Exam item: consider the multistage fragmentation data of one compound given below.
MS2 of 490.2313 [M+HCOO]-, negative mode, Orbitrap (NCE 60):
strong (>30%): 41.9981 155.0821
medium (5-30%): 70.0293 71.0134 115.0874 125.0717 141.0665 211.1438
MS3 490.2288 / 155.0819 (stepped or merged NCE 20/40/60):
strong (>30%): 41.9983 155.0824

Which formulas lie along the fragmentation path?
C23H32N5O7-, minus C16H21N3O5 gives C7H11N2O2-
Formula: C22H31N5O5
Smiles: CC(C)CC(NC(=O)OCc1ccccc1)C(=O)NC(C(=O)NCC(=O)C=[N+]=[N-])C(C)C
Name: Z-Lvg-chn2
